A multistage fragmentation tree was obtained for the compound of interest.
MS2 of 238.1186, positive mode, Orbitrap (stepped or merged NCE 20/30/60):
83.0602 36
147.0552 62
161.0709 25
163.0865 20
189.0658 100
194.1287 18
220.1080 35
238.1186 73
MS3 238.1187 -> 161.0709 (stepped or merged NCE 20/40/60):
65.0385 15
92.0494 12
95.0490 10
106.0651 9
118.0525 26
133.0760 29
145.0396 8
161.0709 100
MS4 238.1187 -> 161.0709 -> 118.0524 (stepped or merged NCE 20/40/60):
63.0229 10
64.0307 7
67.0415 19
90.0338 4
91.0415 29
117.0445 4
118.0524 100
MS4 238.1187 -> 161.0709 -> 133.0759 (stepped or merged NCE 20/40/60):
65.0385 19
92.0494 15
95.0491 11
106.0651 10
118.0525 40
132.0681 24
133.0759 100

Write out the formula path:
C11H16N3O3+ -(C2H7NO2)-> C9H9N2O+ -(C2H3O)-> C7H6N2+
C11H16N3O3+ -(C2H7NO2)-> C9H9N2O+ -(CO)-> C8H9N2+
adduct	[M+H]+
formula	C11H15N3O3
smiles	CN1C(=O)CCC(C(=O)O)C1c1ccnn1C
